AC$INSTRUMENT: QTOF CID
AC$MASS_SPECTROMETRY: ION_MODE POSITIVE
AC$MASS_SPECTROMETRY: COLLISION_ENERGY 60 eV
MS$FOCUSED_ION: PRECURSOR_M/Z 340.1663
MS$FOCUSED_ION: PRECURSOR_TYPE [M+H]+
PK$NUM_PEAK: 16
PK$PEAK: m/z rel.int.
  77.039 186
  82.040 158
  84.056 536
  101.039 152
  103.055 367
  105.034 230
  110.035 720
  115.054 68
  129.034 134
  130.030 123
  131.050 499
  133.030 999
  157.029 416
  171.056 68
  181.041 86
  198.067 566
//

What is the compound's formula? C19H21N3O3. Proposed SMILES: O=C(CC1OC(=O)c2ccccc21)Nc1ccnn1C1CCCCC1.
